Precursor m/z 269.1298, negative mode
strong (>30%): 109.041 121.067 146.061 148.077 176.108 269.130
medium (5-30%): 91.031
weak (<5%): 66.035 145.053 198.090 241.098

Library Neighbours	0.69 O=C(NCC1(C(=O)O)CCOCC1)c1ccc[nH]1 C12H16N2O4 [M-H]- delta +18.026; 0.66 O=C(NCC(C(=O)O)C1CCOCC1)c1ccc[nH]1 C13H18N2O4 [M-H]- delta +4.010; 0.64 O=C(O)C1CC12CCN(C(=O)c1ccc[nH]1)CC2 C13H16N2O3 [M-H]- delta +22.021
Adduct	[M-H]-
Formula	C16H18N2O2
Smiles	Cc1cc(C)c2c(c1)C(NC(=O)c1ccc[nH]1)CCO2
Name	N-(6,8-dimethyl-3,4-dihydro-2H-1-benzopyran-4-yl)-1H-pyrrole-2-carboxamide
Instrument	Bruker timsTOF Pro 2
Collision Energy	stepped 20/40/60 eV
Ccs	172.6
